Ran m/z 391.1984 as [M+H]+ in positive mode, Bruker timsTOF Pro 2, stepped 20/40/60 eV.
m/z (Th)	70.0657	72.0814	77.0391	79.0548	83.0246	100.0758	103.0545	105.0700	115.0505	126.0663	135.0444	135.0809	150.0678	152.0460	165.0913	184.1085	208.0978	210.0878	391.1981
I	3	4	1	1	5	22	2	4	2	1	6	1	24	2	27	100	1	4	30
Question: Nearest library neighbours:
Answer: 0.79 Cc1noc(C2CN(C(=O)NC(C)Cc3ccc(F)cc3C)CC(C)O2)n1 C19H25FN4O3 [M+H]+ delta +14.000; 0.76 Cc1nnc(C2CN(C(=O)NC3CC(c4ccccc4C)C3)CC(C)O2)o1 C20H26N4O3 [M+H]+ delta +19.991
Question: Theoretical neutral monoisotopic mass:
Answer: 390.1903
Question: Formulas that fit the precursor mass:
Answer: C19H26N4O5 (+2.1 ppm), C17H34ClF2O3P (+2.3 ppm), C11H30N6O7S (+3.7 ppm), C16H30N4O5S (-6.6 ppm), C22H28ClFN2O (+9.5 ppm); 87 CHNOPSFCl formulas within 10 ppm
Question: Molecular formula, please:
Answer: C19H26N4O5
Question: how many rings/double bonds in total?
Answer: 9
Question: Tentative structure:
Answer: COc1ccc(OC)c(CCNC(=O)N2CC(C)OC(c3nc(C)no3)C2)c1
